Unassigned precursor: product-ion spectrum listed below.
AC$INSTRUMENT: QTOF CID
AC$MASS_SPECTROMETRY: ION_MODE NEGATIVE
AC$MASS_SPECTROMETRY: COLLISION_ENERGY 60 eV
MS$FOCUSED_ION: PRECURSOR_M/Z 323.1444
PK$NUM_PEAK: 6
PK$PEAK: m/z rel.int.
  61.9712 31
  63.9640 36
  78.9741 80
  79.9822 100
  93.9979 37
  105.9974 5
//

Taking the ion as [M-H]-, the neutral mass is 323.1444 + 1.0073 = 324.1517 Da.
Exam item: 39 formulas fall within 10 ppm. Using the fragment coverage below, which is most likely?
C13H25FN2O4S -0.7 ppm, 100%
C16H24N2O3S +2.8 ppm, 100%
C10H25N6O2PS +6.0 ppm, 100%
C13H28N2O3S2 -7.6 ppm, 100%
Product-ion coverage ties C16H24N2O3S with C13H28N2O3S2; formula assigned as C16H24N2O3S (+2.8 ppm, RDBE 6).
Fragment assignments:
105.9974 C2H4NO2S-, loss of C14H19NO
93.9979 CH4NO2S-, loss of C15H19NO
79.9822 H2NO2S-, loss of C16H21NO
78.9741 HNO2S-, loss of C16H22NO
63.9640 O2S-, loss of C16H23N2O
61.9712 NOS-, loss of C16H23NO2
Portions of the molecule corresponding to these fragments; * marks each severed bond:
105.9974 *CCS(N)(=O)=O
93.9979 *CS(N)(=O)=O
79.9822 *S(N)(=O)=O
78.9741 *S(N)(=O)=O
ID: CC(C)c1ccc(C2(C(=O)NCCS(N)(=O)=O)CCC2)cc1  FORMULA: C16H24N2O3S
